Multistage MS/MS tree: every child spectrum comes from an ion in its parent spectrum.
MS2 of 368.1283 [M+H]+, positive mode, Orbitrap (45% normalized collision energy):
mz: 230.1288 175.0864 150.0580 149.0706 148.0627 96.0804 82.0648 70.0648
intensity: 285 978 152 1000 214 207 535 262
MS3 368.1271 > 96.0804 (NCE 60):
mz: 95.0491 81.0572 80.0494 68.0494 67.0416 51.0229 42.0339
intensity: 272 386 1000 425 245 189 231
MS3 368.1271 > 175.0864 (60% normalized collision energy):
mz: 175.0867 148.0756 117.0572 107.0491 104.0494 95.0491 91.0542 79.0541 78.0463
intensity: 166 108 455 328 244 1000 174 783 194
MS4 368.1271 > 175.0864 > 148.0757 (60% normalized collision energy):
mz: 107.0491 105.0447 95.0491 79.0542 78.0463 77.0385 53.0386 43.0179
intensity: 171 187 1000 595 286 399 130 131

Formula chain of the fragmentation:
C16H22N3O5S+ -(C10H12N2O5S)-> C6H10N+
C16H22N3O5S+ -(C6H11NO4S)-> C10H11N2O+ -(CHN)-> C9H10NO+
formula	C16H21N3O5S
smiles	Cc1ccc2oc(N3CCN(CCS(=O)(=O)CC(=O)O)CC3)nc2c1
